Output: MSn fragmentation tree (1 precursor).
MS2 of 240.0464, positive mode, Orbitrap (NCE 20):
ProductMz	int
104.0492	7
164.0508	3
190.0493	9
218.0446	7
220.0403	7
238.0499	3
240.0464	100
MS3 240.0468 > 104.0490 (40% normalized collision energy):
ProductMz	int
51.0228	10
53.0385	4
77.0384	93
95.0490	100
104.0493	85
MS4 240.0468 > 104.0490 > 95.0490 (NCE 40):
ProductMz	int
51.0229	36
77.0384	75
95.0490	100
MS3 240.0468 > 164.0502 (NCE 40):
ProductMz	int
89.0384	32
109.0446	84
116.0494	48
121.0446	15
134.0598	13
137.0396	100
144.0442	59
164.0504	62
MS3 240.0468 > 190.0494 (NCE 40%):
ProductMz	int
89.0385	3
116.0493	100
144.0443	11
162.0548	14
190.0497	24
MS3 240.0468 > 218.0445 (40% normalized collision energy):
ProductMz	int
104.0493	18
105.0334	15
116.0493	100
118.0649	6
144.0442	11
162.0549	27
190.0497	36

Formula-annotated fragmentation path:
C11H8F2NO3+ -(CF2)-> C10H8NO3+
Q: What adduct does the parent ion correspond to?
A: [M+H]+
Q: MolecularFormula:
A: C11H7F2NO3
Q: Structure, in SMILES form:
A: O=C(O)c1oc(-c2ccccc2)nc1C(F)F
